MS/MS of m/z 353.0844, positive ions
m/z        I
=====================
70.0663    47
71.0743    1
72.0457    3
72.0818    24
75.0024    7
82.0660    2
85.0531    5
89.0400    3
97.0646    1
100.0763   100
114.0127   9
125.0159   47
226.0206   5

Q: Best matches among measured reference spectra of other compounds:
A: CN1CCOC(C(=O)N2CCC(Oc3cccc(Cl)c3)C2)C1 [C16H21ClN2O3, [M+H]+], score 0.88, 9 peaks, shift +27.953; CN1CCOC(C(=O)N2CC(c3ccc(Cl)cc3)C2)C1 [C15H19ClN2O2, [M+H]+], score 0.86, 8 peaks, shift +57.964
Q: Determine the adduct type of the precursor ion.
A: [M+H]+
Q: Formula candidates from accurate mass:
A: C15H17ClN4O2S (+3.0 ppm), C18H19ClFO2P (-6.8 ppm), C13H16F3N2O4P (-8.1 ppm); 132 CHNOPSFCl formulas within 10 ppm
Q: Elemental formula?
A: C15H17ClN4O2S
Q: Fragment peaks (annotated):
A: 226.0206 C9H9ClN3S+; 125.0159 C7H6Cl+; 114.0127 C3H4N3S+; 100.0763 C5H10NO+; 89.0400 C7H5+; 72.0818 C4H10N+; 70.0663 C4H8N+
Q: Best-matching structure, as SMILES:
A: CN1CCOC(C(=O)Nc2nnc(Cc3ccc(Cl)cc3)s2)C1
Q: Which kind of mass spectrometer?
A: Bruker timsTOF Pro 2
Q: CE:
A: 60 eV
